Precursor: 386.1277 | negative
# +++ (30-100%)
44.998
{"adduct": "[M+HCOO]-", "candidate_formulas": "C19H20ClN3O (0.0 ppm), C14H17F2N5O3 (-1.3 ppm), C9H23N7O3S2 (-2.6 ppm), C13H21F2NO7 (+2.6 ppm), C17H19N5OS (-4.5 ppm); 27 CHNOPSFCl formulas within 5 ppm", "formula": "C19H20ClN3O", "precursor_ion": "C20H21ClN3O3-", "groups": "amide; secondary amine; benzene ring; indole; aryl chloride", "smiles": "NC(=O)CCNCC(c1ccccc1Cl)c1c[nH]c2ccccc12", "instrument": "Orbitrap ID-X", "collision_energy": "NCE 60%"}
